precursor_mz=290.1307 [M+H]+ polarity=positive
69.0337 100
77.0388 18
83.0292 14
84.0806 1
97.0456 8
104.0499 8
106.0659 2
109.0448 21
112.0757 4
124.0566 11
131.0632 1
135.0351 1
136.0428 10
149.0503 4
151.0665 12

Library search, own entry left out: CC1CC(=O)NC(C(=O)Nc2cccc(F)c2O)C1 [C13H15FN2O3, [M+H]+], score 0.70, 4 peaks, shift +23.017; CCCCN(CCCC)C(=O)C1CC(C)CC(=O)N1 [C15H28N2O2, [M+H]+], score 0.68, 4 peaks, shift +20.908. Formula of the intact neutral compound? C15H16FN3O2. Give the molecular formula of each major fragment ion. 151.0665 C8H8FN2+, 136.0428 C7H5FN2+, 109.0448 C7H6F+, 77.0388 C6H5+, 69.0337 C4H5O+. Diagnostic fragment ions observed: 109.0448 = fluorobenzyl; 77.0388 = phenyl. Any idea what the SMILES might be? Cc1ccc(-c2noc(C3CC(C)CC(=O)N3)n2)c(F)c1. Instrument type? Bruker timsTOF Pro 2. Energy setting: 60 eV. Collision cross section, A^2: 172.4.
